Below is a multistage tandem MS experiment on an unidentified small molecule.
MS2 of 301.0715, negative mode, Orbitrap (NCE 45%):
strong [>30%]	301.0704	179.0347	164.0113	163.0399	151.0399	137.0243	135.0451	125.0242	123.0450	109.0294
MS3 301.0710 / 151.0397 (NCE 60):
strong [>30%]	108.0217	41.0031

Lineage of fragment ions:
C16H13O6-, minus C8H6O3 gives C8H7O3-
What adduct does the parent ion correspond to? [M-H]-
Candidate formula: C16H14O6
Chemical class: Organoheterocyclic compounds > Benzopyrans > 1-benzopyrans
Proper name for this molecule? Hematoxylin
Please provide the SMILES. O1CC2(O)Cc3cc(O)c(O)cc3C2c2ccc(O)c(O)c21
